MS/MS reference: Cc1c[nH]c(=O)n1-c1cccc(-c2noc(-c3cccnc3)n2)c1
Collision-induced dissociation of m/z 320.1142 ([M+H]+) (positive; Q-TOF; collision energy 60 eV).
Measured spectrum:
m/z 199.0747 = 3 | 170.0724 = 7 | 155.0605 = 3 | 143.0613 = 4 | 129.0458 = 5 | 106.0297 = 22 | 78.0350 = 100
CCS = 182.8
